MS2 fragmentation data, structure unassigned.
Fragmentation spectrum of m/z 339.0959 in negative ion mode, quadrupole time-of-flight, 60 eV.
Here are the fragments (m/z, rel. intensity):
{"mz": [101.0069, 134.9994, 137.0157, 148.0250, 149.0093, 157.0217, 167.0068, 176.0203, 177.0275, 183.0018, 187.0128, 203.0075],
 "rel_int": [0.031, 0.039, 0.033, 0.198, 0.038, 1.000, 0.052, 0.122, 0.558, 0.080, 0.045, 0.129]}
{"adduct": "[M-H]-", "formula": "C16H15F3N2O3", "groups": "amide, methoxy, benzene ring, pyridine, trifluoromethyl", "smiles": "COC(Cc1ccccc1)C(=O)Nc1cc(C(F)(F)F)c[nH]c1=O"}
